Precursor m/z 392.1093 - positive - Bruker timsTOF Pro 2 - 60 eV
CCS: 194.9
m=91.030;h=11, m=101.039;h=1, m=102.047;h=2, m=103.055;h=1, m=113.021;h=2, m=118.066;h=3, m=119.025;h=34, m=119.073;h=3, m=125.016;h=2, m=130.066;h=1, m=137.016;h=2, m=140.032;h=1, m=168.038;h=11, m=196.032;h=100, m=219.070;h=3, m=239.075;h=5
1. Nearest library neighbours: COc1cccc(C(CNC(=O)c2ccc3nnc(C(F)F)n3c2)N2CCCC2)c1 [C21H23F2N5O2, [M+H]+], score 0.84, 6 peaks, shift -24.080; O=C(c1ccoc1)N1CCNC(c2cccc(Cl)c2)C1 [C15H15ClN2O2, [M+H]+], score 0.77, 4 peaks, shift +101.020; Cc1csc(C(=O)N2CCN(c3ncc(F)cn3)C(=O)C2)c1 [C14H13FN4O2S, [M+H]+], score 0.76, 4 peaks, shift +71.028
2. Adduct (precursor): [M+H]+
3. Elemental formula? C18H16ClF2N5O
4. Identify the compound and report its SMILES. O=C(c1ccc2nnc(C(F)F)n2c1)N1CCNC(c2ccccc2Cl)C1
